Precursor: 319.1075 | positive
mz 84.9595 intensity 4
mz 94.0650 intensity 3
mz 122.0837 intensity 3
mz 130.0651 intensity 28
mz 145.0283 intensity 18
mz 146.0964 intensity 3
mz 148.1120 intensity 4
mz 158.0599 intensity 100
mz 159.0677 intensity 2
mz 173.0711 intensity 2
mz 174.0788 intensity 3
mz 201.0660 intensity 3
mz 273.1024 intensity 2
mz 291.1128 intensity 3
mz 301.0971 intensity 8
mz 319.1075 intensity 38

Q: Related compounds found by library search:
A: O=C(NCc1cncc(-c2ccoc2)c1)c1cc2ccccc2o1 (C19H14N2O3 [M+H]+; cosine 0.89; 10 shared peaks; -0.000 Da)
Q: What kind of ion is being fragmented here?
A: [M+H]+
Q: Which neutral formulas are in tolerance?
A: C11H15F5N2O3 (-0.2 ppm), C9H12F2N8O3 (+0.6 ppm), C19H14N2O3 (-0.7 ppm), C15H18F3O2P (+1.8 ppm), C12H11FN8O2 (+4.2 ppm); 35 CHNOPSFCl formulas within 5 ppm
Q: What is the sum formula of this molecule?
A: C19H14N2O3
Q: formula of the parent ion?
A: C19H15N2O3+
Q: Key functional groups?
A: amide, benzene ring, pyridine, furan
Q: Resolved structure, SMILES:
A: O=C(NCc1ccc(-c2ccco2)nc1)c1cc2ccccc2o1
Q: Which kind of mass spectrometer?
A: Orbitrap ID-X
Q: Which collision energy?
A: NCE 45%
